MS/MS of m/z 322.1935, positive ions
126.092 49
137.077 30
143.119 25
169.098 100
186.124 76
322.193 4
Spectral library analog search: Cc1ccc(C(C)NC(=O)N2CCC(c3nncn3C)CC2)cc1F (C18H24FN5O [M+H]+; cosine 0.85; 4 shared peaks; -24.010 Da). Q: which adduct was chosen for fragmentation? [M+H]+. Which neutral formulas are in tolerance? C17H24FN3O2 (+3.0 ppm), C12H25ClFN7 (+5.7 ppm), C10H21F2N9O (+7.8 ppm), C12H22F3N7 (-8.3 ppm), C16H32ClNOS (-9.6 ppm); 19 CHNOPSFCl formulas within 10 ppm. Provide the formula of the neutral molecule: C17H24FN3O2. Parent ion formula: C17H25FN3O2+. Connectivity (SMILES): c1(C)ccc(C(C)NC(=O)N2CCCC(CC(N)=O)C2)cc1F. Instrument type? Bruker timsTOF Pro 2. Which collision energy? 20 eV. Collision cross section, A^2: 176.7.
